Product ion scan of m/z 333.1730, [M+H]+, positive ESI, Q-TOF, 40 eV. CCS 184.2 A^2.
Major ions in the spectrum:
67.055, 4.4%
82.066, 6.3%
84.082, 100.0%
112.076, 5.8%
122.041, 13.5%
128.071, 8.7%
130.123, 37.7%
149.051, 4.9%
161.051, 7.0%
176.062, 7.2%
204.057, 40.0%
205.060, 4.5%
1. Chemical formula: C17H21FN4O2
2. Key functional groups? urea; benzene ring; pyrrolidine; pyrazole; aryl fluoride
3. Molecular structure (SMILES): O(CC)CC1CCN(C(=O)Nc2cnn(-c3ccccc3F)c2)C1
